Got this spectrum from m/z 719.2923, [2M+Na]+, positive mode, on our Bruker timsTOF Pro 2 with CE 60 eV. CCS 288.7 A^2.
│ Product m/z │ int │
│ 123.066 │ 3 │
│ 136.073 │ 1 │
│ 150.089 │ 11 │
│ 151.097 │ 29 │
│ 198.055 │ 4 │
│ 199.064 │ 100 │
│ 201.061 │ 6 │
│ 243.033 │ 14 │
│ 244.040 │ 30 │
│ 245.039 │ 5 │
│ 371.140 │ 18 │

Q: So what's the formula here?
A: C18H24N2O3S
Q: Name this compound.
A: N-tert-butyl-2-{[2-(4-methylphenyl)-1,3-oxazol-4-yl]methanesulfinyl}propanamide
Q: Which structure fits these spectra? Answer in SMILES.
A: Cc1ccc(-c2nc(CS(=O)C(C)C(=O)NC(C)(C)C)co2)cc1
